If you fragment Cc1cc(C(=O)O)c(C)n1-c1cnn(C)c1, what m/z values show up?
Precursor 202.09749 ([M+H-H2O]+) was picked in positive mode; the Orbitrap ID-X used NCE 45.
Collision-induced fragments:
202.09752	99	C11H12N3O+
133.07597	100
132.06816	28
118.05245	43
107.06027	38
106.06502	47	C7H8N+
79.05405	47	C6H7+
67.05407	31
